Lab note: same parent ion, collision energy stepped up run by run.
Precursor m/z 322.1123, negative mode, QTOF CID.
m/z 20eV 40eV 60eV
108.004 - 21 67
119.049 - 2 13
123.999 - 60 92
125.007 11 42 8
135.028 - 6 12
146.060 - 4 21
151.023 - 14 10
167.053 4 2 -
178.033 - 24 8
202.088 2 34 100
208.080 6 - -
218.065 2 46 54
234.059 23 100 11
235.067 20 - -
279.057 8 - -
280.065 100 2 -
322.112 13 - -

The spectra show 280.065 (C13H14NO4S-) as the strongest signal at low energy, with 202.088 (C12H12NO2-) taking its place at high energy.
{"adduct": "[M-H]-", "fragments": "280.065 C13H14NO4S-, 235.067 C12H13NO2S-, 234.059 C12H12NO2S-, 218.065 C12H12NOS-, 202.088 C12H12NO2-, 178.033 C9H8NOS-, 151.023 C8H7OS-, 146.060 C9H8NO-", "formula": "C16H21NO4S", "smiles": "CC(C)S(=O)c1ccc(C(=O)N2CCCCC2C(=O)O)cc1"}
